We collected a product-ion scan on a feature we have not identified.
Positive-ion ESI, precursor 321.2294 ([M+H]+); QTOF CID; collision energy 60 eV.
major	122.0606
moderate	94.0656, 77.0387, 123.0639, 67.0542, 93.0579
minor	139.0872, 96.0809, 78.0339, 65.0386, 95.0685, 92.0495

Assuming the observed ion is [M+H]+, M is 321.2294 - 1.0073 = 320.2221 Da.
Mass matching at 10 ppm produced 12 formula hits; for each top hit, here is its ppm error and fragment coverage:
C10H28N10S +0.7 ppm, 85%
C17H28N4O2 +2.8 ppm, 94%
C12H29ClN8 +5.5 ppm, 64%
C22H28N2 -9.8 ppm, 35%
Consensus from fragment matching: C17H28N4O2 (+2.8 ppm error, RDBE 6).
Peak-by-peak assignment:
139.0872 C7H11N2O+, loss of C10H18N2O
122.0606 C7H8NO+, loss of C10H21N3O
96.0809 C6H10N+, loss of C11H19N3O2
94.0656 C6H8N+, loss of C11H21N3O2
93.0579 C6H7N+, loss of C11H22N3O2
77.0387 C6H5+, loss of C11H24N4O2
67.0542 C5H7+, loss of C12H22N4O2
Fragmentation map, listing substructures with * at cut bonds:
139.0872 *NC(=O)c1c(C)ccn1C
122.0606 *C(=O)c1c(C)ccn1C
96.0809 *c1c(C)ccn1C
94.0656 *c1c(C)ccn1C
Everything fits CCCNC(=O)CN1CCC(NC(=O)c2c(C)ccn2C)CC1, a C17H28N4O2 molecule.
